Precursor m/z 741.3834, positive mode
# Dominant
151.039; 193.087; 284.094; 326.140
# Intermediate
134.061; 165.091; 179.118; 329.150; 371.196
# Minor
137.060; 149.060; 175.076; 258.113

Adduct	[2M+H]+
Formula	C21H26N2O4
Smiles	C(=O)(NCC)c1ccc(C)c(NC(=O)c2ccc(OC)cc2OCCC)c1
Instrument	Bruker timsTOF Pro 2
Collision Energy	60 eV
Ccs	264.4
